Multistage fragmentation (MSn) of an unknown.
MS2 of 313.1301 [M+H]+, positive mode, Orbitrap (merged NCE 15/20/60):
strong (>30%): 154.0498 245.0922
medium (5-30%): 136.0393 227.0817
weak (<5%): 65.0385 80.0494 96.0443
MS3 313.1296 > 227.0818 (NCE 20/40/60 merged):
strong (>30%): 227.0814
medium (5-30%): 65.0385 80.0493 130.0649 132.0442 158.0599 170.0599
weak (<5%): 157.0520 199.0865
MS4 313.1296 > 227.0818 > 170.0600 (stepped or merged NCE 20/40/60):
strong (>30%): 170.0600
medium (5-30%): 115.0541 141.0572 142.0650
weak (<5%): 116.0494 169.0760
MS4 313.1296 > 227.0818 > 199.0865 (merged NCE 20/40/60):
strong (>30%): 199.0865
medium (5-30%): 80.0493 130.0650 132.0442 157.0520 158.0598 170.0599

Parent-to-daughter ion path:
C16H17N4O3+ -(C3H6N2O)-> C13H11N2O2+ -(C2H3NO)-> C11H8NO+
C16H17N4O3+ -(C3H6N2O)-> C13H11N2O2+ -(CO)-> C12H11N2O+
Formula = C16H16N4O3
Smiles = Cn1cccc(C(=O)NCC(c2ccco2)n2cccn2)c1=O
